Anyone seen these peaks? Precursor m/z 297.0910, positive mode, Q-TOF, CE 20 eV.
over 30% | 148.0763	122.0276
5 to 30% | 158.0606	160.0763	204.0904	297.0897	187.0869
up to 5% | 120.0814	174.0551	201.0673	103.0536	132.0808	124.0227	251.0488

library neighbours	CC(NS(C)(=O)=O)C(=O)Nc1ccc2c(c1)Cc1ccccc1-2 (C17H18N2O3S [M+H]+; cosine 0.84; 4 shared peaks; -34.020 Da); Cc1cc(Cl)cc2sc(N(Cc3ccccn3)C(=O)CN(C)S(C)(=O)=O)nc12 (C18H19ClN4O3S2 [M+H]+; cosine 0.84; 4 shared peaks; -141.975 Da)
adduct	[M+H]+
candidate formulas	C13H16N2O4S (+2.2 ppm), C12H19Cl2FN2O (-7.2 ppm), C19H11F3 (+8.2 ppm); 48 CHNOPSFCl formulas within 10 ppm
formula	C13H16N2O4S
precursor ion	C13H17N2O4S+
fragments	204.0904 C11H12N2O2+; 187.0869 C11H11N2O+; 160.0763 C10H10NO+; 158.0606 C10H8NO+; 148.0763 C9H10NO+; 122.0276 C3H8NO2S+; 120.0814 C8H10N+
rdbe	7
smiles	C#CCOc1cccc(NC(=O)CNS(=O)(=O)CC)c1
